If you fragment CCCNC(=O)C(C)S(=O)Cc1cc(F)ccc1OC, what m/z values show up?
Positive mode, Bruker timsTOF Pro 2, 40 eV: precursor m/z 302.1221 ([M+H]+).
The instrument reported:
109.045|100 = C7H6F+, 139.056|55 = C8H8FO+, 111.061|14 = C7H8F+, 83.030|6 = C5H4F+, 91.055|3 = C7H7+, 137.052|2
